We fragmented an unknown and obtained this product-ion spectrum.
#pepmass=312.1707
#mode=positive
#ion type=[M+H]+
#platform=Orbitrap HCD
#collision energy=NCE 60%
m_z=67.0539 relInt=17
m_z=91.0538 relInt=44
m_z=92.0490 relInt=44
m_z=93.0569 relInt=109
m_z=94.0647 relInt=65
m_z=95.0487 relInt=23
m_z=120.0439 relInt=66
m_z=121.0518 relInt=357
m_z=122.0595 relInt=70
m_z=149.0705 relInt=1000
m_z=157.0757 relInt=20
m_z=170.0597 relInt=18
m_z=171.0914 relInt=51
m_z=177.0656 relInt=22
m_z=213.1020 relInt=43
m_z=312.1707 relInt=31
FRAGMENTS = 149.0705 C8H9N2O+, 121.0518 C7H7NO+, 120.0439 C7H6NO+, 91.0538 C7H7+
DIAGNOSTIC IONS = 91.0538 = benzyl/tropylium
FORMULA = C18H21N3O2
SMILES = C1(c2ccc(=O)n(CC(=O)NCCCc3ccccc3)n2)CC1
